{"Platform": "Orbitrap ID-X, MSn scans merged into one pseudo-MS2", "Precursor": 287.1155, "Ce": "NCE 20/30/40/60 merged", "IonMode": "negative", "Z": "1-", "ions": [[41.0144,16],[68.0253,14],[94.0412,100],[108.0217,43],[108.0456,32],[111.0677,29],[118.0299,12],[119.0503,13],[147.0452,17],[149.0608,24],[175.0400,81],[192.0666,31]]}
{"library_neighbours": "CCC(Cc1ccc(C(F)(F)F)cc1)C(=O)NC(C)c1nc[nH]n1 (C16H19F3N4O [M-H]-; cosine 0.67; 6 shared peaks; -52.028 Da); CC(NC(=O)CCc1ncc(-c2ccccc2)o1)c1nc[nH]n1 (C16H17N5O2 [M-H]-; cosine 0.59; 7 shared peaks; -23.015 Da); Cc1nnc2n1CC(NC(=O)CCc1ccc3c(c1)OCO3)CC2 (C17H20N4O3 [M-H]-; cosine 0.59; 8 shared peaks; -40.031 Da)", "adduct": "[M-H]-", "formula": "C14H16N4O3", "smiles": "CC(NC(=O)C1Oc2ccccc2OC1C)c1ncn[nH]1"}
